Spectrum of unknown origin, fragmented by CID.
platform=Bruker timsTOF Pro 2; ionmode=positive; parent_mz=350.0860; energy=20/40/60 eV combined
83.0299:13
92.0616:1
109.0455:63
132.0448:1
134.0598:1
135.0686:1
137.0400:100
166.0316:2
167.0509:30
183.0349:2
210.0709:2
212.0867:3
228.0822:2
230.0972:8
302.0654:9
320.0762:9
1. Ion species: [M+H]+
2. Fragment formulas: 320.0762 C16H15FNO3S+; 167.0509 C9H8FO2+; 137.0400 C8H6FO+; 109.0455 C7H6F+; 83.0299 C5H4F+
3. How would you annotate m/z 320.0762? C16H15FNO3S+
4. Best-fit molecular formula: C17H16FNO4S
5. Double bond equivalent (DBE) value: 10
6. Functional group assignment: amide, benzene ring, aryl fluoride
7. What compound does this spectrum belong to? 2-[(6-fluoro-2,4-dihydro-1,3-benzodioxin-8-yl)methanesulfinyl]-N-phenylacetamide
8. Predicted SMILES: O=C(CS(=O)Cc1cc(F)cc2c1OCOC2)Nc1ccccc1
